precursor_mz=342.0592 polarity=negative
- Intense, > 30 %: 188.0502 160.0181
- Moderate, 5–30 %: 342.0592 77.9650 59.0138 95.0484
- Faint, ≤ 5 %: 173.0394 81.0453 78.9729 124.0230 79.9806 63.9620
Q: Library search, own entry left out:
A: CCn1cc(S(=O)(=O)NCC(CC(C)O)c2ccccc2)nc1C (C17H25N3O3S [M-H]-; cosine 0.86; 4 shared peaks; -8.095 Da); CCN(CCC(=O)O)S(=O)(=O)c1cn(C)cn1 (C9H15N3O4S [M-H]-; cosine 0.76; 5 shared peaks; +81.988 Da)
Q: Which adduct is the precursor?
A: [M-H]-
Q: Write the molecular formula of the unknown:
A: C13H17N3O4S2
Q: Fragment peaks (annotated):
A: 188.0502 C6H10N3O2S-; 173.0394 C6H9N2O2S-; 59.0138 C2H3O2-
Q: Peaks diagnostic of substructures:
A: 59.0138 = acetate or sugar cross-ring ion
Q: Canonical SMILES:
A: CCn1cc(S(=O)(=O)NC(CC(=O)O)c2ccsc2)nc1C
Q: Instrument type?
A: Orbitrap ID-X
Q: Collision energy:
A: stepped or merged NCE 20/30/60
